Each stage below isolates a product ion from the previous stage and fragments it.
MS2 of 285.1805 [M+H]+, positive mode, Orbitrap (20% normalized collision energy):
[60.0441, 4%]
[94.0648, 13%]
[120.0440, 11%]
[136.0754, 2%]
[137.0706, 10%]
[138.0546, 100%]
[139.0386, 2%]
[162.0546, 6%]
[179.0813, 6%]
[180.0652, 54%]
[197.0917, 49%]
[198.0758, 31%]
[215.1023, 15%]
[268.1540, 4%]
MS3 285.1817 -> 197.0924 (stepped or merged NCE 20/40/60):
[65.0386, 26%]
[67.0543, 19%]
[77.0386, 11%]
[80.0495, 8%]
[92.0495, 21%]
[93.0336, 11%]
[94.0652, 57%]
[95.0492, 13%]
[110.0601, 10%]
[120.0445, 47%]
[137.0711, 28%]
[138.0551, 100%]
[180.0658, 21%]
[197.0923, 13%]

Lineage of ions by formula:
C14H25N2O4+ -(C5H12O)-> C9H13N2O3+
What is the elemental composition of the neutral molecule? C14H24N2O4. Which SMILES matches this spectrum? CCC(CC)OC1C=C(C(=O)O)CC(N)C1NC(C)=O. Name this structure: Oseltamivir acid.
